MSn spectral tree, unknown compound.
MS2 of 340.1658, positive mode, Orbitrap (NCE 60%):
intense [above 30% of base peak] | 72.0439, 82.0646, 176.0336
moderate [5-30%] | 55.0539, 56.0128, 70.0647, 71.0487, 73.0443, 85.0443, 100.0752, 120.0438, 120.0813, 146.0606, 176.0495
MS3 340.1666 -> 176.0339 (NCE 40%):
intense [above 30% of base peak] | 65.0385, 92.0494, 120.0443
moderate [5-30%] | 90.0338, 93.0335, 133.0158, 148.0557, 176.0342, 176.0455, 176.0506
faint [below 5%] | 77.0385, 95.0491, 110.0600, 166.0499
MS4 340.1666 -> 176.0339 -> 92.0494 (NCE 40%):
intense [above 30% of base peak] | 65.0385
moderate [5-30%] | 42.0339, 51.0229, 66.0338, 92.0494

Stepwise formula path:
C16H23FN3O4+ -(C7H17FN2O)-> C9H6NO3+ -(C3O3)-> C6H6N+
adduct	[M+H]+
formula	C16H22FN3O4
smiles	C(=O)(c1ccc(NC(=O)N2CCC(F)(CO)C2)c(OC)c1)N(C)C
